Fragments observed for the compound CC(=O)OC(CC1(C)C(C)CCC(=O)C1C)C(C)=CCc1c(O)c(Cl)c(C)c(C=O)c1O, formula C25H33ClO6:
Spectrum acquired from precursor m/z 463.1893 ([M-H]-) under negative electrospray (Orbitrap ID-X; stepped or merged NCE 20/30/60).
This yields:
Mid (5 to 30%): 59.0136 [C2H3O2-] / 213.0552 [C13H9O3-] / 228.0786 [C14H12O3-] / 264.0548 [C14H13ClO3-] / 463.1869 [C25H32ClO6-]
High (over 30%): 209.0006 / 403.1657 [C23H28ClO4-]
